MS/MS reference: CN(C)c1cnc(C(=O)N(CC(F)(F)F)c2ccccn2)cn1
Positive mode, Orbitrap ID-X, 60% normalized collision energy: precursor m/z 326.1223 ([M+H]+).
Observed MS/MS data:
STRONG	95.0601 [C5H7N2+]
MEDIUM	140.0816 80.0366 [C4H4N2+]
WEAK	168.0766 150.0660 [C7H8N3O+] 54.0336 42.0337 [C2H4N+]
